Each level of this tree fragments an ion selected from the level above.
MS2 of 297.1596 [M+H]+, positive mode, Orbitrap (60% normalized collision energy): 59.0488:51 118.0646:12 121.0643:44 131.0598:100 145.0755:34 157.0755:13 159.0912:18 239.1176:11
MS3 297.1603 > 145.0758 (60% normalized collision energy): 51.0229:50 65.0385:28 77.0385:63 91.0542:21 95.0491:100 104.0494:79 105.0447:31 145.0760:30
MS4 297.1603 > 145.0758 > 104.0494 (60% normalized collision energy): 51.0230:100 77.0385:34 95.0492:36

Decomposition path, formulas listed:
C18H21N2O2+ -(C9H12O2)-> C9H9N2+ -(C2H3N)-> C7H6N+
formula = C18H20N2O2
smiles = COCCn1c(Cc2ccc(OC)cc2)nc2ccccc21
